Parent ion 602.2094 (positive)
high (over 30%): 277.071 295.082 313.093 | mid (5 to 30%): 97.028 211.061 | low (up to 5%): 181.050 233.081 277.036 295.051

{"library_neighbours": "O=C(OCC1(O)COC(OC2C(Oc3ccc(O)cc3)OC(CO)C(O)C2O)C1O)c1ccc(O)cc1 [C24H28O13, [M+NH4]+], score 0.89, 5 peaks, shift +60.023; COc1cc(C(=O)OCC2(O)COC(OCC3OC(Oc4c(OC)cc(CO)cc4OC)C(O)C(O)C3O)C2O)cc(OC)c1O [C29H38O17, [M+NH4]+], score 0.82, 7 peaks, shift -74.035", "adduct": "[M+NH4]+", "neutral_mass": "584.1741", "candidate_formulas": "C23H32F4N4O5S2 (+0.9 ppm), C26H32O15 (+2.5 ppm), C23H27F3N8O5S (-3.7 ppm); 389 CHNOPSFCl formulas within 5 ppm", "formula": "C26H32O15", "fragments": "313.093 C14H17O8+; 295.082 C14H15O7+; 277.071 C14H13O6+; 211.061 C10H11O5+; 97.028 C5H5O2+", "rdbe": "11", "smiles": "COc1cc(C(=O)OCC2(O)COC(OC3C(Oc4ccc(O)cc4)OC(CO)C(O)C3O)C2O)cc(OC)c1O", "name": "Seguinoside F", "instrument": "Orbitrap ID-X", "collision_energy": "NCE 15"}
